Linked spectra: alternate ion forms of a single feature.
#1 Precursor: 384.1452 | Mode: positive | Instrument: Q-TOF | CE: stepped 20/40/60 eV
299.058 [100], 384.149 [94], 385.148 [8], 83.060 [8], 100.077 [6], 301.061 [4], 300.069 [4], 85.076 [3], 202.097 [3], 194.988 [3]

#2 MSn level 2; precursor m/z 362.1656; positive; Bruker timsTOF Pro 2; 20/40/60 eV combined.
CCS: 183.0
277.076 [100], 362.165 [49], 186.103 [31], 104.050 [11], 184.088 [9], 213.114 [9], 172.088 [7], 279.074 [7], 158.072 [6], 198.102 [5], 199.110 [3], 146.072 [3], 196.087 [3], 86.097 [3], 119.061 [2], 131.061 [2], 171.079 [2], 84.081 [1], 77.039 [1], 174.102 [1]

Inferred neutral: 361.1560 from 384.1452 as [M+Na]+; 361.1583 from 362.1656 as [M+H]+
FORMULA	C17H23N5O2S
FRAGMENTS	from the [M+Na]+ precursor, 301.061 C11H12N5NaO2S+, 299.058 C12H12N4NaO2S+
SMILES	O=S(=O)(NC1CCc2nnc(-c3ccccc3)n2C1)N1CCCCC1
